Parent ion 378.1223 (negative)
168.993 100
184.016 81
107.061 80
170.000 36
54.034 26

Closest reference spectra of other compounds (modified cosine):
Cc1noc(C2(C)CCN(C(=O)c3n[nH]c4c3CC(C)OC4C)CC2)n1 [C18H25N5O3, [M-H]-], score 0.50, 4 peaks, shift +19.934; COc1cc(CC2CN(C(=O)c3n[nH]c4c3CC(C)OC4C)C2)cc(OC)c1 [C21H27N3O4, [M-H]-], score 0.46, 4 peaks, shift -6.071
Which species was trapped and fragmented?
[M-H]-
Formulas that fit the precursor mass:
C18H22ClN3O4 (-0.8 ppm), C12H14F5N9 (+0.9 ppm), C15H25NO8S (-1.3 ppm); 56 CHNOPSFCl formulas within 5 ppm
Chemical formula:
C18H22ClN3O4
Please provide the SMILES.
c12[nH]nc(C(=O)NCc3cc(Cl)c(OC)c(OC)c3)c1CC(C)OC2C
Instrument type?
Orbitrap ID-X
Which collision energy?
NCE 60
